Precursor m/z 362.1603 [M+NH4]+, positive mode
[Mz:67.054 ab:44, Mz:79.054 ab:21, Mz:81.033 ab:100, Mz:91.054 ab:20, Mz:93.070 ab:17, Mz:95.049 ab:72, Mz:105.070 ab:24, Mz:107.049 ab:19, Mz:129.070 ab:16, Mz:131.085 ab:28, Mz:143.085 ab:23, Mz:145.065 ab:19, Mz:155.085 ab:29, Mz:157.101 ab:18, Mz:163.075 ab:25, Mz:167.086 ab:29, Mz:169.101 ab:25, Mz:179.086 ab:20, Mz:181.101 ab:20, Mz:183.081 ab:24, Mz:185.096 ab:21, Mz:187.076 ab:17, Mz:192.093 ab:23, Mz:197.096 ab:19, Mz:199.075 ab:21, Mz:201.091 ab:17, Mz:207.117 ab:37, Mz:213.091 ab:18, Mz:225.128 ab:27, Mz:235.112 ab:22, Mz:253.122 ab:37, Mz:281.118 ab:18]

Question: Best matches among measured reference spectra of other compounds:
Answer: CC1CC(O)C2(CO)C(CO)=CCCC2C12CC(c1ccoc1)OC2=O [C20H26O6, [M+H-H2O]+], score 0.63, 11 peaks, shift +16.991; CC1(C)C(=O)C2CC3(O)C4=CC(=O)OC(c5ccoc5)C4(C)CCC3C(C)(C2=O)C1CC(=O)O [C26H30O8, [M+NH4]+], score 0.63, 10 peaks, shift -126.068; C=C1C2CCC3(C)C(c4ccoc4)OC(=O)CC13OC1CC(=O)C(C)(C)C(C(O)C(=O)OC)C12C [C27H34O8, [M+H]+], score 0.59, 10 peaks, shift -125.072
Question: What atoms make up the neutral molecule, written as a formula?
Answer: C19H20O6
Question: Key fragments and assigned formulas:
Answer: 95.049 C6H7O+, 81.033 C5H5O+, 67.054 C5H7+
Question: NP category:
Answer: Terpenoids > Diterpenoids
Question: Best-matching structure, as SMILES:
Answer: CC1C(O)C2OC(=O)C3=C2C(CCC3)C12CC(c1ccoc1)OC2=O
Question: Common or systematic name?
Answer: Teucrin A
Question: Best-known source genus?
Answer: Teucrium
Question: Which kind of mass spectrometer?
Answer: Orbitrap ID-X
Question: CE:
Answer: 60% (normalized)
